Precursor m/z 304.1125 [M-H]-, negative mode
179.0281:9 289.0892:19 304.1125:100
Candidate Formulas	C15H19N3O2S (-0.1 ppm), C9H18F3N3O5 (-0.3 ppm), C9H22Cl2FN5O (+4.0 ppm); 22 CHNOPSFCl formulas within 5 ppm
Formula	C15H19N3O2S
Fragments	289.0892 C14H15N3O2S-, 179.0281 C8H7N2OS-
Neutral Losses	CH3 (a methyl radical) to 289.0892
Rdbe	8
Smiles	COc1ccc2nc(NC(=O)CC3CCNCC3)sc2c1
Instrument	Orbitrap ID-X
Collision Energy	20% (normalized)
